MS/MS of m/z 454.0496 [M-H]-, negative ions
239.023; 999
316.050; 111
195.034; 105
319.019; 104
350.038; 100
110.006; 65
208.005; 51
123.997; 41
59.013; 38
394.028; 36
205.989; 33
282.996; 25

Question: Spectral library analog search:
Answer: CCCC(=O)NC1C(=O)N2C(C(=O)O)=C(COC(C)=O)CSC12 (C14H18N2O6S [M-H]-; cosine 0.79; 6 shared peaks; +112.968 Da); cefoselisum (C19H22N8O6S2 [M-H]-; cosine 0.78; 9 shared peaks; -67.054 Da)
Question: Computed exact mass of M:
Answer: 455.0569
Question: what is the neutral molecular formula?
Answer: C16H17N5O7S2
Question: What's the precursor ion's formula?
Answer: C16H16N5O7S2-
Question: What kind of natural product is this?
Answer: Amino acids and Peptides; β-lactams; Cephalosporins
Question: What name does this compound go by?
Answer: cefotaxime
Question: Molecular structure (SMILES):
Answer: CON=C(C(=O)NC1C(=O)N2C(C(=O)O)=C(COC(C)=O)CSC12)c1csc(N)n1
Question: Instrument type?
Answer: Orbitrap ID-X
Question: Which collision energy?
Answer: 15% (normalized)
